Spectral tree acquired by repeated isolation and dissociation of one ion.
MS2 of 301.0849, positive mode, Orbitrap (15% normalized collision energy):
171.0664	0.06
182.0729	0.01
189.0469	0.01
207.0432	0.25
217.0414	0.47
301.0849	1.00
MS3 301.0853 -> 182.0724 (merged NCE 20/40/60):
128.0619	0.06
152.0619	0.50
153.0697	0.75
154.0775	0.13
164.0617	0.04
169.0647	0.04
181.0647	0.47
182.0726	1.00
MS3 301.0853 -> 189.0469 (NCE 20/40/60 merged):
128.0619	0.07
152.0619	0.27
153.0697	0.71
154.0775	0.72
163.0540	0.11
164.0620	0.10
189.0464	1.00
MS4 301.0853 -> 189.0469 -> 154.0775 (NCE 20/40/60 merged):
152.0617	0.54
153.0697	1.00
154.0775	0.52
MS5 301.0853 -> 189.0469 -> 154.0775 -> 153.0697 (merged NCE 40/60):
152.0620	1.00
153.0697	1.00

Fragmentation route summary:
C15H14ClN4O+ -(C3H4N4O)-> C12H10Cl+ -(Cl)-> C12H10+ -(H)-> C12H9+
ADDUCT: [M+H]+
FORMULA: C15H13ClN4O
SMILES: Clc1ccccc1C1CC(c2ccco2)n2ncnc2N1
